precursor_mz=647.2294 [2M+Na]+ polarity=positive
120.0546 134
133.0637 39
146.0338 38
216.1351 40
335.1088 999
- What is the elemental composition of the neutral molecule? C14H15F3N4O
- Annotated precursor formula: C28H30F6N8NaO2+
- Key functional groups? urea, benzene ring, pyrazole, trifluoromethyl
- Propose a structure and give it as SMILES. Cn1ccc(NC(=O)NC(C)(c2ccccc2)C(F)(F)F)n1
- MS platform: Bruker timsTOF Pro 2
- Collision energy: 60 eV
- Collision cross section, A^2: 242.7
